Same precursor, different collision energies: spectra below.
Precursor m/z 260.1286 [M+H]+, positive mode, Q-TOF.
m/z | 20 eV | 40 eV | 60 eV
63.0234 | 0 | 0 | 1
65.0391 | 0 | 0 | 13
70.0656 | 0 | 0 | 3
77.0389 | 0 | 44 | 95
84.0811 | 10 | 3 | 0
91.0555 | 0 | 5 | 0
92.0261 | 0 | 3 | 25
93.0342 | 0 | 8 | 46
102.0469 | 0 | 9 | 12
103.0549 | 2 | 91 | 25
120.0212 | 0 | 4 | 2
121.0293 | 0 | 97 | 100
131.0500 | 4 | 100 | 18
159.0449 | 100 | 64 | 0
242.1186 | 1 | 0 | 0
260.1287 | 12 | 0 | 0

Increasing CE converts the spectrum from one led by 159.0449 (C10H7O2+) to one led by 121.0293 (C7H5O2+).
{"formula": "C15H17NO3", "smiles": "c1cc(C(=O)N2CCCC2CO)ccc1OCC#C", "name": "[(2R)-1-[4-(prop-2-yn-1-yloxy)benzoyl]pyrrolidin-2-yl]methanol"}
